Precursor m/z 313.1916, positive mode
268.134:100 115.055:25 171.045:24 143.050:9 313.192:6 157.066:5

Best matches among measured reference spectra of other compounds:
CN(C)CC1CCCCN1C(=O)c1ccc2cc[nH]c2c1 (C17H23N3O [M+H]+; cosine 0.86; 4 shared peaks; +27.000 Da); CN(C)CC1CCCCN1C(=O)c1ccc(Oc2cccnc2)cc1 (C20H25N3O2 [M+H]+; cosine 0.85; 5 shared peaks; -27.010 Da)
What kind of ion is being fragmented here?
[M+H]+
What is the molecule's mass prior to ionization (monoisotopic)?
312.1838
Top-ranked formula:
C19H24N2O2
Degrees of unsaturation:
9
Annotation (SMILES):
CN(C)CC1CCCCN1C(=O)c1cccc(-c2ccoc2)c1
Instrument:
Bruker timsTOF Pro 2
Collision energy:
stepped 20/40/60 eV
